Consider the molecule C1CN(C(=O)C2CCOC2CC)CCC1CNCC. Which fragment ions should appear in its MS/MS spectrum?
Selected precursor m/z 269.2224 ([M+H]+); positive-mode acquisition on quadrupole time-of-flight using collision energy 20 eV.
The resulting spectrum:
```text
(98.097 | 51) <C6H12N+>
(127.076 | 5) <C7H11O2+>
(143.155 | 8) <C8H19N2+>
(169.135 | 23) <C9H17N2O+>
(211.182 | 41) <C12H23N2O+>
(224.165 | 10) <C13H22NO2+>
(251.213 | 13) <C15H27N2O+>
(269.223 | 100) <C15H29N2O2+>
```
CCS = 160.8
